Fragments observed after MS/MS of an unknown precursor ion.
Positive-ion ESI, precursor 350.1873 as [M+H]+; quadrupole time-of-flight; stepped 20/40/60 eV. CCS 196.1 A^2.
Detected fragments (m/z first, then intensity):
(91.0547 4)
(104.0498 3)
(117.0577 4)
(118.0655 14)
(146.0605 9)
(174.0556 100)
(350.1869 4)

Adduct [M+H]+ -> M = 350.1873 - 1.0073 = 349.1800 Da
Neutral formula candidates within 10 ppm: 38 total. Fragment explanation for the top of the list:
C18H24FN3O3 -0.4 ppm, 100%
C19H28NO3P -1.9 ppm, 100%
C20H28ClNO2 -2.4 ppm, 100%
C21H23N3O2 +2.9 ppm, 100%
Coverage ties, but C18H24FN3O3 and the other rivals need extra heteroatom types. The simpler C21H23N3O2 is right (+2.9 ppm; RDBE 12).
MS2 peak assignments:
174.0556 C10H8NO2+, loss of C11H16N2
146.0605 C9H8NO+, loss of C12H16N2O
118.0655 C8H8N+, loss of C13H16N2O2
117.0577 C8H7N+, loss of C13H17N2O2
91.0547 C7H7+, loss of C14H17N3O2; benzyl/tropylium
Taken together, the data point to Cc1cccc(N2CCN(C(=O)c3ccc4c(c3)CCC(=O)N4)CC2)c1 (C21H23N3O2).
